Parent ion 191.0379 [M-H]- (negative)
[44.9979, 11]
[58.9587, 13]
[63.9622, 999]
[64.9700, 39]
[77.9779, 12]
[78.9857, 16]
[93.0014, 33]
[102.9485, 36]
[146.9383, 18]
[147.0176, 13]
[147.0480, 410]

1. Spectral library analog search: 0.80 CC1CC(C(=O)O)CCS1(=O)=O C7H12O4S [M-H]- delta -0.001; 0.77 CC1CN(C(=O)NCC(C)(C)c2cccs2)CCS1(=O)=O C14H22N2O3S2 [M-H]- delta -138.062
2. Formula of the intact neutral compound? C7H12O4S
3. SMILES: S1(=O)(=O)CCCCCC1C(=O)O
4. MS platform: Orbitrap ID-X, MSn scans merged into one pseudo-MS2
5. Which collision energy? NCE 15/20/40/60 merged
